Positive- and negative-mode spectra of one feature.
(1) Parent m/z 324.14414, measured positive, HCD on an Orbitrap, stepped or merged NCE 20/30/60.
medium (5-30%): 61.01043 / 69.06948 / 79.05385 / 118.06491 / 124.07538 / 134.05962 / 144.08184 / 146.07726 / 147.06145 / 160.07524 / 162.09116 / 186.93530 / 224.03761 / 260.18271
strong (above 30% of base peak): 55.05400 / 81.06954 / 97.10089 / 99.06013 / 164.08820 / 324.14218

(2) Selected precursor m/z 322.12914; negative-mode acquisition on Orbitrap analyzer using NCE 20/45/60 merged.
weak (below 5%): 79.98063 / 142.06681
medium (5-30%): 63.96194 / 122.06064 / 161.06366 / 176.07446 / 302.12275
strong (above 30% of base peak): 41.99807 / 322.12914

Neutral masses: 323.1369 from 324.14414 as [M+H]+, 323.1364 from 322.12914 as [M-H]-.
Molecular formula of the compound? C14H23F2NO3S. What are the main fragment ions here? from the [M+H]+ precursor, 164.08820 C7H12F2NO+; 99.06013 C6H8F+; 97.10089 C7H13+; 81.06954 C6H9+; 55.05400 C4H7+. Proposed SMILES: O=C(NS(=O)(=O)CC1CCCCC1)C1CCCC1C(F)F.
